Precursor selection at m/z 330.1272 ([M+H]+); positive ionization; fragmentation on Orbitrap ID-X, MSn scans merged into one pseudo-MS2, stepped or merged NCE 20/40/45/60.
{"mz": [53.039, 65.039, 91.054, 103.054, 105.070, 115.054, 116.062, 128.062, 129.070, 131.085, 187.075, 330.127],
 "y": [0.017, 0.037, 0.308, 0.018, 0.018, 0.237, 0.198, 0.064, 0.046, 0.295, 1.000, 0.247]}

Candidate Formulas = C17H19N3O2S (+0.4 ppm), C12H22F3N3S2 (-2.4 ppm), C12H20ClN7S (+3.0 ppm); 25 CHNOPSFCl formulas within 5 ppm
Formula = C17H19N3O2S
Precursor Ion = C17H20N3O2S+
Groups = amide, benzene ring, furan
Smiles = CCCc1nnc(NC(=O)c2oc3cc(C)c(C)cc3c2C)s1
